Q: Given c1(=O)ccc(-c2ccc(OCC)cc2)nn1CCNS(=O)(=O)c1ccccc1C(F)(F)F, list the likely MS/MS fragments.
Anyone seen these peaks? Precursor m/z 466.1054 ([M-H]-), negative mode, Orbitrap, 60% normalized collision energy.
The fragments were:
strong (>30%): 186.0425 172.0395
medium (5-30%): 215.0816 [C12H11N2O2-] 158.0365 133.0288 116.0262 145.0287 117.0340 173.0473 68.9975
weak (<5%): 132.0208 157.0524
